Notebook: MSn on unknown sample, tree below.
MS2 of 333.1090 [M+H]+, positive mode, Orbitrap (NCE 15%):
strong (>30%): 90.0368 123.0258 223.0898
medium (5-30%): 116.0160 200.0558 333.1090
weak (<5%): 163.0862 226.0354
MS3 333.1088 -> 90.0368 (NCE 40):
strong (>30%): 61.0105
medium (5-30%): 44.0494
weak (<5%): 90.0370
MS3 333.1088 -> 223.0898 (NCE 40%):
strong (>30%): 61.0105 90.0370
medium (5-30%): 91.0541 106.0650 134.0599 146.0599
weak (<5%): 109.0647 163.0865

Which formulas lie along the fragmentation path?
C17H21N2OS2+ -(C14H13NOS)-> C3H8NS+
C17H21N2OS2+ -(C6H6S)-> C11H15N2OS+
Q: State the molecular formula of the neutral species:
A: C17H20N2OS2
Q: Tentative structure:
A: Cc1ccccc1NC(=O)N1CCSC(c2cccs2)CC1
